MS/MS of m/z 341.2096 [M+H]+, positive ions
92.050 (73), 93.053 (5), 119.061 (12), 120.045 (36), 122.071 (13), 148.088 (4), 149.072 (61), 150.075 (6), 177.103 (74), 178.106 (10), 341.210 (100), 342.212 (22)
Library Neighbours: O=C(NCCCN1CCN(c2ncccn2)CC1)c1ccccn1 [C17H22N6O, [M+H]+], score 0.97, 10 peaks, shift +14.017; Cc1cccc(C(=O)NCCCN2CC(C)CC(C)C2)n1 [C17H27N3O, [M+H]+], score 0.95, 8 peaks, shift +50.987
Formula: C18H24N6O
Fragments: 177.103 C10H13N2O+, 149.072 C8H9N2O+, 148.088 C8H10N3+, 122.071 C6H8N3+, 120.045 C7H6NO+, 119.061 C7H7N2+, 92.050 C6H6N+
Smiles: Cc1cccc(C(=O)NCCCN2CCN(c3ncccn3)CC2)n1
Name: 6-methyl-N-{3-[4-(pyrimidin-2-yl)piperazin-1-yl]propyl}pyridine-2-carboxamide
Instrument: Bruker timsTOF Pro 2
Collision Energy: stepped 20/40/60 eV
Ccs: 186.7
